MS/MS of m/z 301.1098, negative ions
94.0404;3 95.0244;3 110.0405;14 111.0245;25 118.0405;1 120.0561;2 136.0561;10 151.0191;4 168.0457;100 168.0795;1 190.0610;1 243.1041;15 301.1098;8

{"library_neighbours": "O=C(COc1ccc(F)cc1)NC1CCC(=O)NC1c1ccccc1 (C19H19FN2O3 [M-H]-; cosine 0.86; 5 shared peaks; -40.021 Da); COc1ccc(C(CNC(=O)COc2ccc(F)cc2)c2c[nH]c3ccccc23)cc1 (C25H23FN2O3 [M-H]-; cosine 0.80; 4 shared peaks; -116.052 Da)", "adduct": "[M-H]-", "formula": "C15H15FN4O2", "fragments": "243.1041 C13H12FN4-, 136.0561 C8H7FN-, 95.0244 C4H3N2O-, 94.0404 C4H4N3-", "groups": "amide; benzene ring; aryl fluoride", "smiles": "O=C(COc1ccc(F)cc1)NC1CN(c2cnccn2)C1", "instrument": "Orbitrap ID-X", "collision_energy": "NCE 20"}
